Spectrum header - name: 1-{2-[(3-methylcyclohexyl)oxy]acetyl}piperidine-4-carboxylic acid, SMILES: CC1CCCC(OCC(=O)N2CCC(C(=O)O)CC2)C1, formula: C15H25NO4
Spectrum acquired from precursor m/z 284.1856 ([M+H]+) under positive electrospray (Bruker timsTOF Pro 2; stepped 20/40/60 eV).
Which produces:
82.066 / 3 C5H8N+, 84.081 / 10 C5H10N+, 97.101 / 5 C7H13+, 112.076 / 10 C6H10NO+, 130.087 / 8 C6H12NO2+, 142.087 / 17 C7H12NO2+, 170.082 / 5 C8H12NO3+, 188.093 / 100 C8H14NO4+, 284.187 / 3 C15H26NO4+
